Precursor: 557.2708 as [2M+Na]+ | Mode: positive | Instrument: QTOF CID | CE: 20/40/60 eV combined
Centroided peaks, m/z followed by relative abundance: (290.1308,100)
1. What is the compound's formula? C13H21N3OS
2. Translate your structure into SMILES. Cc1nc(C(C)NC(=O)N2CCCCCC2)cs1
3. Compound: N-[1-(2-methyl-1,3-thiazol-4-yl)ethyl]azepane-1-carboxamide
